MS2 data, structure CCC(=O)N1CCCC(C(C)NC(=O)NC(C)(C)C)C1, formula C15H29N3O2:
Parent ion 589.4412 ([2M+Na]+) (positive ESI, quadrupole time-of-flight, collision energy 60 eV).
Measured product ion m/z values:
TALL: 306.215 | MEDIUM: 207.147
CCS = 240.3
